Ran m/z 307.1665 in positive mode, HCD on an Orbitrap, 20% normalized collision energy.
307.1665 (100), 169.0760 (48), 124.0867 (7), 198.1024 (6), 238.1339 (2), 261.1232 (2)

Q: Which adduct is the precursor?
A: [M+H]+
Q: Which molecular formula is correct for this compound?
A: C17H18N6
Q: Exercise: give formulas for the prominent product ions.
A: 198.1024 C12H12N3+; 169.0760 C11H9N2+; 124.0867 C6H10N3+
Q: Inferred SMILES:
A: c1ncc(-c2ccc(CN3CC(Cn4cncn4)C3)cc2)cn1
